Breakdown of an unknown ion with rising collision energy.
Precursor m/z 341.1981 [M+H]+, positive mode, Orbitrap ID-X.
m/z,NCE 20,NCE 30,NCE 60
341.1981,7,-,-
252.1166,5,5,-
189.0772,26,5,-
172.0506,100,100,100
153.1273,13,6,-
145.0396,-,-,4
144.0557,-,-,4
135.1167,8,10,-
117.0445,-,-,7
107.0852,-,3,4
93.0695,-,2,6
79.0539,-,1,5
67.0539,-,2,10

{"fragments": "189.0772 C9H9N4O+; 172.0506 C9H6N3O+; 153.1273 C10H17O+; 135.1167 C10H15+", "formula": "C19H24N4O2", "smiles": "O=C(NC1CCOC2(CCCCC2)C1)c1cccnc1-n1cccn1"}
